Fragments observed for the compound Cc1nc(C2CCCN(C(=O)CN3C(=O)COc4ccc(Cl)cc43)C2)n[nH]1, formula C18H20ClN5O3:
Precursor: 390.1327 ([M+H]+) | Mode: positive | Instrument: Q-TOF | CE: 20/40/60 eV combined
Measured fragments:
167.1294,100 = C8H15N4+
168.0214,57 = C8H7ClNO+
390.1332,50 = C18H21ClN5O3+
196.0162,26 = C9H7ClNO2+
141.0105,20 = C7H6ClO+
138.1029,20 = C7H12N3+
165.1139,5 = C8H13N4+
113.0156,5 = C6H6Cl+
224.0112,4 = C10H7ClNO3+
111.0001,4 = C6H4Cl+
136.0872,3 = C7H10N3+
CCS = 187.8
